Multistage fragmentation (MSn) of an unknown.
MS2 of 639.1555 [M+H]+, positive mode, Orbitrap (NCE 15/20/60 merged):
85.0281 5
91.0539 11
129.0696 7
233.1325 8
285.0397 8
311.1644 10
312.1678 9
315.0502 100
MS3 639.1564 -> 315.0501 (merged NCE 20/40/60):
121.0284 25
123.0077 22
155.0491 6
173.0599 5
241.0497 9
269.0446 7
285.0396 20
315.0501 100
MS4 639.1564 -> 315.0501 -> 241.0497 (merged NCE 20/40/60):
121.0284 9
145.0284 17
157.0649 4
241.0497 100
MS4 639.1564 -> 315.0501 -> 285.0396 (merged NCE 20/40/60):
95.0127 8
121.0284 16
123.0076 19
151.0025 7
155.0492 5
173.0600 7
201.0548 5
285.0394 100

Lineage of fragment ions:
C28H31O17+ -(C12H20O10)-> C16H11O7+ -(C2H2O3)-> C14H9O4+
C28H31O17+ -(C12H20O10)-> C16H11O7+ -(CH2O)-> C15H9O6+
1. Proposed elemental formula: C28H30O17
2. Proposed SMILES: O=c1c(OC2OC(CO)C(O)C(O)C2OC2OC(CO)C(O)C(O)C2O)c(-c2ccc(O)cc2)oc2cc3c(c(O)c12)OCO3
